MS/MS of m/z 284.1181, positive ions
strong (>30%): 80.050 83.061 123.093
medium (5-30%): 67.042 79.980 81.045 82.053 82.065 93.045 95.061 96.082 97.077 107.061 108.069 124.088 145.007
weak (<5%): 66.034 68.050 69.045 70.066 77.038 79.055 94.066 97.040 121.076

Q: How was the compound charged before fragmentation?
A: [M+H]+
Q: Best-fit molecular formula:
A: C11H17N5O2S
Q: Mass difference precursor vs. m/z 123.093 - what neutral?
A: C4H7N3O2S
Q: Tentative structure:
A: Cc1c(C(C)NS(=O)(=O)c2cnn(C)c2)cnn1C
Q: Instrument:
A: Bruker timsTOF Pro 2
Q: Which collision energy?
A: 60 eV
Q: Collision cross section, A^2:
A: 165.8
